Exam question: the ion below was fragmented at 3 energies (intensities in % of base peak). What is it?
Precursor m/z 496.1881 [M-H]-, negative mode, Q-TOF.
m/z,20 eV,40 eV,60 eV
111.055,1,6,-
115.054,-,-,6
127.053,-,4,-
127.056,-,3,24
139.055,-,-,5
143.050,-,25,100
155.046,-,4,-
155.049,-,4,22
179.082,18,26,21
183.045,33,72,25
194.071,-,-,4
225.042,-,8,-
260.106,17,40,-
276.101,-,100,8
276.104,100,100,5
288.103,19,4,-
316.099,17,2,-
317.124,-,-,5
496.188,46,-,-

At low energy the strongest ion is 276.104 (C18H14NO2-), but at high energy 143.050 (C10H7O-) outgrows it.
Assigned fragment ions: 316.099 C20H14NO3-, 288.103 C19H14NO2-, 276.104 C18H14NO2-, 276.101 C18H14NO2-, 260.106 C18H14NO-, 183.045 C12H7O2-, 179.082 C9H11N2O2-, 155.049 C11H7O-. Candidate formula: C29H27N3O5. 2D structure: O=C(NCc1ccccc1)c1cc2ccccc2cc1OCC(=O)N1CCN(C(=O)c2ccco2)CC1. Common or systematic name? N-benzyl-3-{2-[4-(furan-2-carbonyl)piperazin-1-yl]-2-oxoethoxy}naphthalene-2-carboxamide.
